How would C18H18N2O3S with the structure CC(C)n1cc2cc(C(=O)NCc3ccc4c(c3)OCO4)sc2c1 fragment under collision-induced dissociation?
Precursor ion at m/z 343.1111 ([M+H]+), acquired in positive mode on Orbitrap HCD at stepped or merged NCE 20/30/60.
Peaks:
79.0539 | 5; 95.0487 | 3; 105.0332 | 2; 135.0437 | 100; 148.1117 | 2; 192.0476 | 41; 343.1113 | 11
